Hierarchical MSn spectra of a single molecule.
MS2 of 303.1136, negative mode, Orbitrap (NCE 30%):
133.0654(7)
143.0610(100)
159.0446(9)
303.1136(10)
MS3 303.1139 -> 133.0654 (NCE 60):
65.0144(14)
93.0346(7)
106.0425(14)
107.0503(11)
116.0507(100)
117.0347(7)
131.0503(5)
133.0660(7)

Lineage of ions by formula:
C19H15N2O2- -(C10H6N2O)-> C9H9O-
Which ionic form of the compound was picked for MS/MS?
[M-H]-
Chemical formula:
C19H16N2O2
Structure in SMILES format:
N(C(=O)C1CCOc2ccccc21)c1cnc2ccccc2c1
